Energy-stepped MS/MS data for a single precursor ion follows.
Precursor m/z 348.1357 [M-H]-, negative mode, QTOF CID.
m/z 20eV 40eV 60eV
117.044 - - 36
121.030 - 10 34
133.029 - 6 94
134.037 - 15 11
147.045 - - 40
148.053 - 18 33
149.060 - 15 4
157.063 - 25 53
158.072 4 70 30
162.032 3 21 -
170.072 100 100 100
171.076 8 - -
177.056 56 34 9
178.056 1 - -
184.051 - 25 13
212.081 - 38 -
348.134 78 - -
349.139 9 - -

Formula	C20H19N3O3
Smiles	COc1ccc2c(c1)OCC(C(=O)Nc1ccc(-c3c[nH]cn3)cc1)C2
